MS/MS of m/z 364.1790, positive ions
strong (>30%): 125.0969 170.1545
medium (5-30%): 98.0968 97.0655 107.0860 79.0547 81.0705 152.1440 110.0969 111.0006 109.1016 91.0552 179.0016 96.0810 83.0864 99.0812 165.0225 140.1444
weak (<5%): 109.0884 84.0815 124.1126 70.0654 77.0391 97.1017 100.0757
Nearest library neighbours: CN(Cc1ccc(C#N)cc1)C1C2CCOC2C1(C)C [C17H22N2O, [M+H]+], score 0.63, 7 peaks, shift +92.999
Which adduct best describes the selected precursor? [M+H]+
Elemental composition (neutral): C19H26ClN3O2
Neutral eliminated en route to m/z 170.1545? C9H7ClN2O
What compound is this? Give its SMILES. c1ccc(-c2noc(CCN3CCCC(CO)(C(C)C)C3)n2)cc1Cl
Instrument: Bruker timsTOF Pro 2
Collision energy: 60 eV
CCS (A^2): 186.4
